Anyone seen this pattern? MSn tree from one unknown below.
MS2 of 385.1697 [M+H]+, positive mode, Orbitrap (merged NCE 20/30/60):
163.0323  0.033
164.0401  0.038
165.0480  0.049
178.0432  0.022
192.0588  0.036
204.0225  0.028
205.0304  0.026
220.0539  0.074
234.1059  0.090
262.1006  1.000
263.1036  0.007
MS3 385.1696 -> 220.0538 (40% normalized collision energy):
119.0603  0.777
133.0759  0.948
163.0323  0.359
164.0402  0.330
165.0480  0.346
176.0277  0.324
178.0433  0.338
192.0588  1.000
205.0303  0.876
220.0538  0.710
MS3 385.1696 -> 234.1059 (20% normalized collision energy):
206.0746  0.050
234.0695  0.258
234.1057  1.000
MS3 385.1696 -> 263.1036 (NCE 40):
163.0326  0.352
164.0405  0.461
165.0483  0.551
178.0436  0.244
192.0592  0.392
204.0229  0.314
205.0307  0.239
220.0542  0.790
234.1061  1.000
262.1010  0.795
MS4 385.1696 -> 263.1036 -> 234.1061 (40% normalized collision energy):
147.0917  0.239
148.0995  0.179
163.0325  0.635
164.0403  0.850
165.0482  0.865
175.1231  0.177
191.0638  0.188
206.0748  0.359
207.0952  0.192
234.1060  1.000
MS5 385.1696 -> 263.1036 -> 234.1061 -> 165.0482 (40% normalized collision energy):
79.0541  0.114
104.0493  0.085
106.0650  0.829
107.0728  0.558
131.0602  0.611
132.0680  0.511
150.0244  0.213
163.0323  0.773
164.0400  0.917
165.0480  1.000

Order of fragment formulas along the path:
C20H25N4O2S+ -(C10H15NO)-> C10H10N3OS+
C20H25N4O2S+ -(C8H9NO2)-> C12H16N3S+
- Which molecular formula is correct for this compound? C20H24N4O2S
- Deduced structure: COc1ccccc1NC(=O)CSc1nnc2c(n1)C1(C)CCC2C1(C)C
